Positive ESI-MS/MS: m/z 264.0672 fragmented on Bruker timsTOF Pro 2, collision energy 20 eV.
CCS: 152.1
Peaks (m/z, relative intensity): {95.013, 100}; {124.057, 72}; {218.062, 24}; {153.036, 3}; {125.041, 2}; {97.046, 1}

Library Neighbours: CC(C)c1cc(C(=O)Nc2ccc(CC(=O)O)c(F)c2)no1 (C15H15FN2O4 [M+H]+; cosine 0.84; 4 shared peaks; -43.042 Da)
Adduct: [M+H]+
Candidate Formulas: C6H16ClFN3O3P (-1.0 ppm), C13H10FNO4 (+2.0 ppm), C11H12F3NOS (+2.9 ppm), C11H7F2N5O (-7.4 ppm); 28 CHNOPSFCl formulas within 10 ppm
Formula: C13H10FNO4
Fragments: 218.062 C12H9FNO2+, 124.057 C7H7FN+
Neutral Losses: CH2O2 (formic acid (or H2O + CO)) to 218.062
Smiles: O=C(NC(C(=O)O)c1ccccc1F)c1ccoc1
Name: 2-(2-fluorophenyl)-2-[(furan-3-yl)formamido]acetic acid
